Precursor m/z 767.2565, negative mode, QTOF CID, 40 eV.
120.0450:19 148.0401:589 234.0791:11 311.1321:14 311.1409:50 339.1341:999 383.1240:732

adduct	[2M-H]-
neutral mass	384.1321
formula	C20H20N2O6
precursor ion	C40H39N4O12-
fragments	383.1240 C20H19N2O6-, 339.1341 C19H19N2O4-, 311.1409 C18H19N2O3-, 148.0401 C8H6NO2-
smiles	COc1ccc(CNC(=O)CCN2C(=O)COc3ccccc32)cc1C(=O)O
